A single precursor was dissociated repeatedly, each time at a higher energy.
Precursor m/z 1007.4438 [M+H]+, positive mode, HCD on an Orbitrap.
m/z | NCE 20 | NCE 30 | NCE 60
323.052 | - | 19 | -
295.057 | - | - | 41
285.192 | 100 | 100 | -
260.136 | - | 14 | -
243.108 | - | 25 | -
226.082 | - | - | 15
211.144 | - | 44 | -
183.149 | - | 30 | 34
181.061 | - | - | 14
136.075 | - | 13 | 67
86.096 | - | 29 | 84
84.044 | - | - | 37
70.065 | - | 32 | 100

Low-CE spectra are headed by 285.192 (C13H25N4O3+); high-CE spectra are headed by 70.065 (C4H8N+).
1. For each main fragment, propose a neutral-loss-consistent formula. 285.192 C13H25N4O3+; 136.075 C8H10NO+; 86.096 C5H12N+; 70.065 C4H8N+
2. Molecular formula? C43H66N12O12S2
3. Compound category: Amino acids, peptides, and analogues
4. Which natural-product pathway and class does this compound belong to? Amino acids and Peptides; Oligopeptides
5. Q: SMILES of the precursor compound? CCC(C)C1NC(=O)C(Cc2ccc(O)cc2)NC(=O)C(N)CSSCC(C(=O)N2CCCC2C(=O)NC(CC(C)C)C(=O)NCC(N)=O)NC(=O)C(CC(N)=O)NC(=O)C(CCC(N)=O)NC1=O
6. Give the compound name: oxystin
7. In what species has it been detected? Oxystelma esculentum
